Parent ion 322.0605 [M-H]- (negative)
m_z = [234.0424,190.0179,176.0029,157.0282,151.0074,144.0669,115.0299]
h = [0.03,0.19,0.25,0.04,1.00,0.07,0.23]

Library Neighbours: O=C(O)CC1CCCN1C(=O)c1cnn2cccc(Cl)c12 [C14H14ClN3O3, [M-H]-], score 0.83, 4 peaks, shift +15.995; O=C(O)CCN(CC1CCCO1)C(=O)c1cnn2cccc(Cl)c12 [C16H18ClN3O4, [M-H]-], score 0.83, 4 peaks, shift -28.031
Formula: C14H14ClN3O4
Smiles: CC1CN(C(=O)c2cnn3cccc(Cl)c23)CC(C(=O)O)O1
Instrument: Bruker timsTOF Pro 2
Collision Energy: 40 eV
Ccs: 178.3
